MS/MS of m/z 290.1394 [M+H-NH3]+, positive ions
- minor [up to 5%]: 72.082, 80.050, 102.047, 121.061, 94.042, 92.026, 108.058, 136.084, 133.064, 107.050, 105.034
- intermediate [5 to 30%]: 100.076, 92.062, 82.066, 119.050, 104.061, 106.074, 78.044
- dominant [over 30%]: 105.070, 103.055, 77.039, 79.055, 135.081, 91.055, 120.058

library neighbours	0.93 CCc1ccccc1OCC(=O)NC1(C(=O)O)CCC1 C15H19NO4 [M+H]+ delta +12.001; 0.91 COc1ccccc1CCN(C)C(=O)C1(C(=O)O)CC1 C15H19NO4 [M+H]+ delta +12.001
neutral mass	306.1580
candidate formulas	C9H22N8O2S (+0.1 ppm), C9H19F5N6 (-1.5 ppm), C16H22N2O4 (+2.3 ppm), C15H27ClO4 (-3.6 ppm), C16H22F4O (-6.6 ppm); 24 CHNOPSFCl formulas within 10 ppm
formula	C16H22N2O4
fragments	135.081 C9H11O+; 105.070 C8H9+; 103.055 C8H7+; 79.055 C6H7+; 77.039 C6H5+
diagnostic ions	100.076 = methylene-morpholinium, 91.055 = benzyl/tropylium, 77.039 = phenyl
smiles	COc1cccc(C(C)C(=O)N2CCOC(C)C2C(N)=O)c1
name	(2R,3S)-4-[2-(3-methoxyphenyl)propanoyl]-2-methylmorpholine-3-carboxamide
instrument	Bruker timsTOF Pro 2
collision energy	60 eV
ccs	163.8
